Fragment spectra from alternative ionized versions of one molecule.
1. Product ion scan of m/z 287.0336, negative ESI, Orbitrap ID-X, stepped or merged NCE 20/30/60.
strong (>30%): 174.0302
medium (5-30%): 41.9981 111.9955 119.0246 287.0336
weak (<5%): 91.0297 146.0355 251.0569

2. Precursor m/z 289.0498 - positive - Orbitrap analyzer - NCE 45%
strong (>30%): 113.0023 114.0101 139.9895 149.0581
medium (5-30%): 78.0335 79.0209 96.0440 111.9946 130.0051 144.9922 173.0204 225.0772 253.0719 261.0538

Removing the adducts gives 288.0409 from 287.0336 as [M-H]-; 288.0425 from 289.0498 as [M+H]+.
Question: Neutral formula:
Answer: C13H9ClN4O2
Question: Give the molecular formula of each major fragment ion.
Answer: from the [M-H]- precursor, 251.0569 C13H7N4O2-, 174.0302 C8H4N3O2-, 119.0246 C6H3N2O-, 111.9955 C5H3ClN-, 41.9981 CNO-
Question: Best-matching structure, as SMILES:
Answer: O=C(Nc1ccc2[nH]c(=O)[nH]c2c1)c1ccncc1Cl
